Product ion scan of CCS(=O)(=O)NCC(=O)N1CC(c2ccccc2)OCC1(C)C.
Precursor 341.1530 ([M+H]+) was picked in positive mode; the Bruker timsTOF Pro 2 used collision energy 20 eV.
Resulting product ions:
mass/charge: 120.0812 122.0274 132.0813 142.0655 159.0920 176.0946 269.0960 271.0937 341.1532
RelativeIntensity: 100 6 2 6 7 3 93 8 12
ion: [C8H10N+] [C3H8NO2S+] [C9H10N+] [C10H8N+] [C10H11N2+] [C10H12N2O+] [C12H17N2O3S+] - [C16H25N2O4S+]
Collision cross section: 170.8
